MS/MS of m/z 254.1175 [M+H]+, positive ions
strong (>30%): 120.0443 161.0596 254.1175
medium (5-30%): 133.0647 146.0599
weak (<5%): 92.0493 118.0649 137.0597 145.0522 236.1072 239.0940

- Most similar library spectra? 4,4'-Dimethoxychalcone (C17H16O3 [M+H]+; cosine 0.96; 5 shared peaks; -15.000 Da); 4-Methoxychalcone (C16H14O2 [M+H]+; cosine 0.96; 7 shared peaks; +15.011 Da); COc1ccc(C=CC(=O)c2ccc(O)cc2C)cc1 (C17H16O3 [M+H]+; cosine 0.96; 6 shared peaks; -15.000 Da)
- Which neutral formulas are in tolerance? C16H15NO2 (-0.2 ppm), C8H17ClFN5O (-1.4 ppm), C11H16ClN5 (+3.2 ppm), C11H15F4NO (+4.9 ppm); 11 CHNOPSFCl formulas within 5 ppm
- Formula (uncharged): C16H15NO2
- Total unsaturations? 10
- What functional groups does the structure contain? ketone; methoxy; aniline nitrogen; benzene ring
- SMILES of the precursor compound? COc1ccc(C=CC(=O)c2ccc(N)cc2)cc1
- Any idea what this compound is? (2E)-1-(4-aminophenyl)-3-(4-methoxyphenyl)prop-2-en-1-one
- Instrument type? Orbitrap ID-X
- Which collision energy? NCE 30
